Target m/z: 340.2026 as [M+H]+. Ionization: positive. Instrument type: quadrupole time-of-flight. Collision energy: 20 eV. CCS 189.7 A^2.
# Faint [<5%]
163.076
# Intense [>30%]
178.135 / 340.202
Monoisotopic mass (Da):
339.1947
Which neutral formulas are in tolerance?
C15H28F3N3S (-0.8 ppm), C20H25N3O2 (+1.9 ppm), C10H23F2N9O2 (+3.1 ppm), C13H30N3O5P (+8.9 ppm); 29 CHNOPSFCl formulas within 10 ppm
Candidate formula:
C20H25N3O2
Assign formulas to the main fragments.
178.135 C10H16N3+; 163.076 C10H11O2+
Identify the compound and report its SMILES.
CC(C)c1ccc(O)c(C(=O)N2CCN(Cc3ccccn3)CC2)c1
Compound:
4-(propan-2-yl)-2-{4-[(pyridin-2-yl)methyl]piperazine-1-carbonyl}phenol
